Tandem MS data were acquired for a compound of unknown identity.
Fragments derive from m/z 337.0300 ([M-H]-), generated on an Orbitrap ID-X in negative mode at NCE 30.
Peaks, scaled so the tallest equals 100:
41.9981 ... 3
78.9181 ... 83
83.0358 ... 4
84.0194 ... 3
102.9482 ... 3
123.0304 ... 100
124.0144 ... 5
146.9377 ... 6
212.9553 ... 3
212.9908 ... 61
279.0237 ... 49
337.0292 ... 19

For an [M-H]- ion, the uncharged species has mass 337.0300 + 1.0073 = 338.0373 Da.
Allowing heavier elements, C13H15BrN4O2 fits at -1.7 ppm (RDBE 8).
Candidate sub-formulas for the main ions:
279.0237 C11H12BrN4-, loss of C2H2O2
212.9908 C9H10BrO-, loss of C4H4N4O
124.0144 C4H2N3O2-, loss of C9H12BrN
123.0304 C4H3N4O-, loss of C9H11BrO
83.0358 C2H3N4-, loss of C11H11BrO2
78.9181 Br-, loss of C13H14N4O2; bromide
41.9981 CNO-, loss of C12H14BrN3O; cyanate
Explained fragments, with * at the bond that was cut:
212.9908 *Oc1ccc(C(C)C)cc1Br
123.0304 *CC(=O)Nc1ncn[nH]1
83.0358 *Nc1ncn[nH]1
Name: 2-(2-bromo-4-propan-2-ylphenoxy)-N-(1H-1,2,4-triazol-5-yl)acetamide; Formula: C13H15BrN4O2; SMILES: CC(C)c1ccc(OCC(=O)Nc2ncn[nH]2)c(Br)c1
